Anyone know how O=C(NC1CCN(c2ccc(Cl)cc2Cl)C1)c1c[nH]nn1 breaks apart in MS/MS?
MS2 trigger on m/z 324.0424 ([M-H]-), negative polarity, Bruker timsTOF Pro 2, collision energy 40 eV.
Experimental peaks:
mz, Height
159.9721, 100
68.0232, 58
163.0632, 42
96.0446, 31
252.0872, 31
324.0446, 24
178.0956, 5
